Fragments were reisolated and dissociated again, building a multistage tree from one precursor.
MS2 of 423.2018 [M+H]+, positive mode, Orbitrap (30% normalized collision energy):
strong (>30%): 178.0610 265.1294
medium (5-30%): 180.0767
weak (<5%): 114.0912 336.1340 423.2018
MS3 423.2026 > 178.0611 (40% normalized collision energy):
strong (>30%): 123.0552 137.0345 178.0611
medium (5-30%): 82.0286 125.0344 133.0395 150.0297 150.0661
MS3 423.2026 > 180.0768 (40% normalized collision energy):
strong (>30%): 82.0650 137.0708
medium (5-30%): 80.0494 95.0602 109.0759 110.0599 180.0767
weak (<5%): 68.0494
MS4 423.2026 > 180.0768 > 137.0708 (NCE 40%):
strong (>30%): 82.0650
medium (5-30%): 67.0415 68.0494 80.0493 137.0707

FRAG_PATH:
C23H27N4O4+ -(C15H19NO2)-> C8H8N3O2+
C23H27N4O4+ -(C15H17NO2)-> C8H10N3O2+ -(CHNO)-> C7H9N2O+
{"formula": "C23H26N4O4", "smiles": "COc1ccc2ccccc2c1C1NC(=O)NC2=C1C(=O)N(CCN1CCOCC1)C2"}
